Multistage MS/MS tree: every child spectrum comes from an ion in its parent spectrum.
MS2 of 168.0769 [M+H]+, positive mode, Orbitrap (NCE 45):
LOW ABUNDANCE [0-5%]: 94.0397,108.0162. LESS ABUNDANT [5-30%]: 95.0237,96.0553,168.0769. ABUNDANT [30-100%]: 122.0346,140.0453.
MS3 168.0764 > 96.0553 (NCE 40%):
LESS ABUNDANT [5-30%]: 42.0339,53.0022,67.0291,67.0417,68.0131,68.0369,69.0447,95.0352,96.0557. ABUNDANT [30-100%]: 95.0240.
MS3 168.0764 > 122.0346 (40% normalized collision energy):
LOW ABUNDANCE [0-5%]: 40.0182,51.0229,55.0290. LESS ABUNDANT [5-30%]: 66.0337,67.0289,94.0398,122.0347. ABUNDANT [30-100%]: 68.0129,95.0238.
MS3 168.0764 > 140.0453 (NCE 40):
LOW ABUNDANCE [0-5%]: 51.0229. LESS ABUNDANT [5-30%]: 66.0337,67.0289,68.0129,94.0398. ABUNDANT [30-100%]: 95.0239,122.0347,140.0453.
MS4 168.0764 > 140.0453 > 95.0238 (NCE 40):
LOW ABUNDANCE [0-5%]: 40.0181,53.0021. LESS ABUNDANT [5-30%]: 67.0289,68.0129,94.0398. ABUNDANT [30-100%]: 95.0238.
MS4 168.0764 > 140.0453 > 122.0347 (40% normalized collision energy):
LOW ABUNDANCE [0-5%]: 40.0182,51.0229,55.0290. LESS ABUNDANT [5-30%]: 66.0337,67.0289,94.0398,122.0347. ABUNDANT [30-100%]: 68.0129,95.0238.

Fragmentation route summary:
C7H10N3O2+ -(C3H4O2)-> C4H6N3+
C7H10N3O2+ -(C2H6O)-> C5H4N3O+
C7H10N3O2+ -(C2H4)-> C5H6N3O2+ -(CH3NO)-> C4H3N2O+
C7H10N3O2+ -(C2H4)-> C5H6N3O2+ -(H2O)-> C5H4N3O+
formula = C7H9N3O2
smiles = O=C(O)c1cnn2c1NCCC2
